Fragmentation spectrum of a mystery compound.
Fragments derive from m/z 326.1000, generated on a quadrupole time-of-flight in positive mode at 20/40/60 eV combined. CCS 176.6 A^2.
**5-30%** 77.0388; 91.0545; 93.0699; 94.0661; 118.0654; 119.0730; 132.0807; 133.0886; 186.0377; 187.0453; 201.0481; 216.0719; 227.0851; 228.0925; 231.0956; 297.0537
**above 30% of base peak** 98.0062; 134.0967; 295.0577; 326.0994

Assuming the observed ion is [M+H]+, M is 326.1000 - 1.0073 = 325.0927 Da.
Of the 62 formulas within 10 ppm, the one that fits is C14H19N3O2S2 (+2.6 ppm, RDBE 7).
Working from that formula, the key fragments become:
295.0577 C13H15N2O2S2+, loss of methylamine (CH5N)
227.0851 C10H15N2O2S+, loss of C4H5NS
134.0967 C9H12N+, loss of C5H8N2O2S2
119.0730 C8H9N+, loss of C6H11N2O2S2
118.0654 C8H8N+, loss of C6H12N2O2S2
98.0062 C4H4NS+, loss of C10H16N2O2S
91.0545 C7H7+, loss of C7H13N3O2S2
All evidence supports C14H19N3O2S2 with the connectivity Cc1ccc(S(=O)(=O)N(C)Cc2nccs2)cc1N(C)C.
